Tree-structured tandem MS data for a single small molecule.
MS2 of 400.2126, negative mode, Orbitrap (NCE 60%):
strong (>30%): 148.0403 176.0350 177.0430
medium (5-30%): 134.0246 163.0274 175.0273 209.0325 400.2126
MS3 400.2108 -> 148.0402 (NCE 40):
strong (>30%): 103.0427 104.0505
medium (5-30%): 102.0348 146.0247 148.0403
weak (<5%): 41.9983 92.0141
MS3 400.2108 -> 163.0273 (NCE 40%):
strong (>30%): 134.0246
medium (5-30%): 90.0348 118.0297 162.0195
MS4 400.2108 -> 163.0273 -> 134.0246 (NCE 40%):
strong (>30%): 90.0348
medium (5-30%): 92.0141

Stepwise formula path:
C23H30NO5- -(C15H24O3)-> C8H6NO2-
C23H30NO5- -(C15H25O2)-> C8H5NO3- -(CHO)-> C7H4NO2-
- Precursor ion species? [M-H]-
- What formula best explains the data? C23H31NO5
- Report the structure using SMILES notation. CC1CCC2C(C)(C)C(O)C(O)CC2(C)C12Cc1c(O)cc3c(c1O2)CNC3=O
- Give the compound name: Chartarlactam J
- Known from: Stachybotrys chartarum
